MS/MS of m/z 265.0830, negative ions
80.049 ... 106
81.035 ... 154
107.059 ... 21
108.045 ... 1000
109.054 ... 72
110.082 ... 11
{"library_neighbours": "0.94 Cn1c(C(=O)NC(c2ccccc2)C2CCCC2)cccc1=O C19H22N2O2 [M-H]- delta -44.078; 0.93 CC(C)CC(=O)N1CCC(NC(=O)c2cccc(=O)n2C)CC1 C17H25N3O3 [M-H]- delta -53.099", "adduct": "[M-H]-", "formula": "C12H14N2O5", "fragments": "109.054 C6H7NO-, 108.045 C6H6NO-, 81.035 C5H5O-, 80.049 C5H6N-", "rdbe": "7", "smiles": "c1(C(=O)N2CCOCC2C(=O)O)coc(C2CC2)n1", "name": "4-(2-cyclopropyl-1,3-oxazole-4-carbonyl)morpholine-3-carboxylic acid", "instrument": "Bruker timsTOF Pro 2", "collision_energy": "60 eV", "ccs": "166.1"}
